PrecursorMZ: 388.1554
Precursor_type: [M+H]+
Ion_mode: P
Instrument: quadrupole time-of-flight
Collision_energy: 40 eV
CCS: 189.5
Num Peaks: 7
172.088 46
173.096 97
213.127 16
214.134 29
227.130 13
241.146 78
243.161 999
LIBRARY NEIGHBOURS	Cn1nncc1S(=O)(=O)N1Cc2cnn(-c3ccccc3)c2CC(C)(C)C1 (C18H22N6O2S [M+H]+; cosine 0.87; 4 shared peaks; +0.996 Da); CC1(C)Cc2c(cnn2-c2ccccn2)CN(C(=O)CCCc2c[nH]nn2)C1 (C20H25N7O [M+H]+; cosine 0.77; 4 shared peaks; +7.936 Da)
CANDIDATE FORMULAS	C17H21N7O2S (+1.0 ppm), C13H26FN3O7S (+1.5 ppm), C16H25N3O6S (+4.4 ppm); 99 CHNOPSFCl formulas within 10 ppm
FORMULA	C17H21N7O2S
SMILES	Cn1nncc1S(=O)(=O)N1Cc2cnn(-c3ccncc3)c2CC(C)(C)C1
